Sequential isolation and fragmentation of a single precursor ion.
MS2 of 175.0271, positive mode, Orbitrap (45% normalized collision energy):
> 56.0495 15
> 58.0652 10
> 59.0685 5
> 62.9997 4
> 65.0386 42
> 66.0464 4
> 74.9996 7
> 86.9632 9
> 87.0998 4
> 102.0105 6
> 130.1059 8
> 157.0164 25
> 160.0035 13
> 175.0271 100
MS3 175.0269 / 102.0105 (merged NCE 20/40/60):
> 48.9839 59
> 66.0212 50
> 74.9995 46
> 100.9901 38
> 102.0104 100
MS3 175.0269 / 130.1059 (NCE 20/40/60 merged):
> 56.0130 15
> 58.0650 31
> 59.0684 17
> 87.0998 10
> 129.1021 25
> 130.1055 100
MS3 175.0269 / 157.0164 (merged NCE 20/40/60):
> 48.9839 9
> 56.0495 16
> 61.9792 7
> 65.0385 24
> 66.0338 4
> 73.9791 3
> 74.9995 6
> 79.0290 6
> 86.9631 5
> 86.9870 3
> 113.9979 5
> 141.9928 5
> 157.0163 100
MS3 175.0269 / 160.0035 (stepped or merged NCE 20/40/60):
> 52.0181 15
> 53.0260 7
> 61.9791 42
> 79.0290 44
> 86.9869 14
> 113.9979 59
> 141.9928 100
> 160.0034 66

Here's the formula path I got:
C6H8ClN2O2+, minus H2O gives C6H6ClN2O+
C6H8ClN2O2+, minus CH3 gives C5H5ClN2O2+
Adduct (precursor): [M+H]+. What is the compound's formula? C6H7ClN2O2. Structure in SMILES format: CCc1[nH]nc(C(=O)O)c1Cl.
